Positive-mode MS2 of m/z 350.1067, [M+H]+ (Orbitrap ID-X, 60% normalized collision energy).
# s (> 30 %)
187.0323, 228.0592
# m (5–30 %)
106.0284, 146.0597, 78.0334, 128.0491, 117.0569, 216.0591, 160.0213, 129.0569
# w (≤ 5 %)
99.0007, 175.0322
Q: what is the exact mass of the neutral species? 349.0997
Precursor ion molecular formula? C18H16N5OS+
Peak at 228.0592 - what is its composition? C12H10N3S+
What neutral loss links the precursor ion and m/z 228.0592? C6H6N2O
Which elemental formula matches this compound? C18H15N5OS
Which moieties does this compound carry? amide, benzene ring, pyridine, imidazole
Which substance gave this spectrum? N-({2-METHYL-6-PHENYLIMIDAZO[2,1-B][1,3,4]THIADIAZOL-5-YL}METHYL)PYRIDINE-3-CARBOXAMIDE
Propose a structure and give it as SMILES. Cc1nn2c(CNC(=O)c3cccnc3)c(-c3ccccc3)nc2s1
